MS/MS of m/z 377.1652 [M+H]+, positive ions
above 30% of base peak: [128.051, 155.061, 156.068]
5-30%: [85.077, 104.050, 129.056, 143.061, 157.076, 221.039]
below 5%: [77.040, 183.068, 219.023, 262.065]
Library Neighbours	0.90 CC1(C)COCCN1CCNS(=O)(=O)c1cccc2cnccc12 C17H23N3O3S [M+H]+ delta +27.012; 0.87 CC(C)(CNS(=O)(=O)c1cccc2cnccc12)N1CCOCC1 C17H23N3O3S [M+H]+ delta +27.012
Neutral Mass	376.1569
Candidate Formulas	C14H27ClF2N2O5 (+0.7 ppm), C13H19F3N8O2 (-1.0 ppm), C18H24N4O3S (+2.7 ppm), C16H26FN2O5P (+4.2 ppm), C15H25F5N2OS (-7.6 ppm); 99 CHNOPSFCl formulas within 10 ppm
Formula	C18H24N4O3S
Groups	tertiary amine; sulfonamide; benzene ring; morpholine; pyrimidine
Smiles	c1cccc(-c2ncc(S(=O)(=O)NCCN3CCOCC3(C)C)cn2)c1
Name	N-[2-(3,3-dimethylmorpholin-4-yl)ethyl]-2-phenylpyrimidine-5-sulfonamide
Instrument	Bruker timsTOF Pro 2
Collision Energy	60 eV
Ccs	193.0
